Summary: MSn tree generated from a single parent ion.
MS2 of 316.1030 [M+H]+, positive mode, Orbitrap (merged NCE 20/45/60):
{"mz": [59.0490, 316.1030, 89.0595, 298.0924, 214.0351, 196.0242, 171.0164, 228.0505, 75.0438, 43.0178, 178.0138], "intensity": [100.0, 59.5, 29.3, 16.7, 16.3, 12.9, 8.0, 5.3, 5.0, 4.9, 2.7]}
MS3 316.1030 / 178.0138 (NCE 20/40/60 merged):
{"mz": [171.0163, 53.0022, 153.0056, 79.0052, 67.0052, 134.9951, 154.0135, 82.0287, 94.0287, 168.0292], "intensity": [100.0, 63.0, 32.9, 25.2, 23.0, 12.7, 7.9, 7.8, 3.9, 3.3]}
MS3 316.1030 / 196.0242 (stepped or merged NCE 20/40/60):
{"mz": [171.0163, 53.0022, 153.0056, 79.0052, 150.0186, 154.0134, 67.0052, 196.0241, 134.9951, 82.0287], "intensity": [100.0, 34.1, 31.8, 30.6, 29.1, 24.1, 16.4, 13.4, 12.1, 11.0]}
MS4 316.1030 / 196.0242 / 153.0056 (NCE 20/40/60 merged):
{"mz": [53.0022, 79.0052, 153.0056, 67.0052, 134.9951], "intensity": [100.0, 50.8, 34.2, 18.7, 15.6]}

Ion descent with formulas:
C13H18NO8+, minus C5H14O4 gives C8H4NO4+
C13H18NO8+, minus C5H12O3 gives C8H6NO5+, minus C2H3O gives C6H3NO4+
1. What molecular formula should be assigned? C13H17NO8
2. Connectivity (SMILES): COC(=O)c1c(OC)c(=O)c(C(=O)O)cn1CC(OC)OC
